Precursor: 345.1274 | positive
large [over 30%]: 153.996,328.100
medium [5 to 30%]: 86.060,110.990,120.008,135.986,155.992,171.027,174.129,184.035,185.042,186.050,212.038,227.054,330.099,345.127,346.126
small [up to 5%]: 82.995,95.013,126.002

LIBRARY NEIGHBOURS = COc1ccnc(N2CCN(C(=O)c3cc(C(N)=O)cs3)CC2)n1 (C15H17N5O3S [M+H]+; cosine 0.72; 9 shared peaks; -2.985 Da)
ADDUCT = [M+H]+
FORMULA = C18H20N2O3S
PRECURSOR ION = C18H21N2O3S+
NEUTRAL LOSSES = H3N (ammonia) to 328.100
RDBE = 10
GROUPS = amide; benzene ring; morpholine; thiophene
SMILES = s1cc(C(N)=O)cc1C(=O)N1CC(c2ccccc2C)OCC1C
INSTRUMENT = Bruker timsTOF Pro 2
COLLISION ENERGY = 20/40/60 eV combined
CCS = 174.7
